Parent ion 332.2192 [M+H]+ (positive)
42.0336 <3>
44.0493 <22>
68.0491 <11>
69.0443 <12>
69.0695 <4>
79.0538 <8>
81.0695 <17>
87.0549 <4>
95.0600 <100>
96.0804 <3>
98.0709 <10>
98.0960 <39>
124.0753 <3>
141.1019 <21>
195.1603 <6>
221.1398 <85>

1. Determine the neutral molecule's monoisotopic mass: 331.2121
2. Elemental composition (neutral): C16H25N7O
3. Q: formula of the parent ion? C16H26N7O+
4. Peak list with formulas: 221.1398 C11H17N4O+, 98.0960 C6H12N+, 95.0600 C5H7N2+
5. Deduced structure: Cc1nc(C)n(CC2CCCN(C(=O)NC(C)c3cn[nH]c3)C2)n1
6. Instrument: Orbitrap ID-X
7. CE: NCE 60
